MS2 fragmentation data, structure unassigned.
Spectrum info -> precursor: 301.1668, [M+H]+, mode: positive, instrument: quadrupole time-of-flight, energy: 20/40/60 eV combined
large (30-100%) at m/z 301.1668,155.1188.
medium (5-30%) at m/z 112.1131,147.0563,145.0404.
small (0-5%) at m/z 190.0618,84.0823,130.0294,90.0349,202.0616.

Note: [M+H]+ assumed; M = 301.1668 - 1.0073 = 300.1595 Da.
25 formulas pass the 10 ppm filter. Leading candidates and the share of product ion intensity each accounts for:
C14H25N2O3P -2.5 ppm, 72%
C16H20N4O2 +3.0 ppm, 98%
C9H17FN10O +8.1 ppm, 87%
We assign C16H20N4O2, which fits the MS/MS peaks best (+3.0 ppm; RDBE = 9).
Peak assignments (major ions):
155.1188 C8H15N2O+, loss of C8H6N2O
147.0563 C8H7N2O+, loss of C8H14N2O
145.0404 C8H5N2O+, loss of C8H16N2O
112.1131 C7H14N+, loss of C9H7N3O2
Compound: O=C(NCCC1CCNCC1)c1nc2ccccc2c(=O)[nH]1; Formula: C16H20N4O2
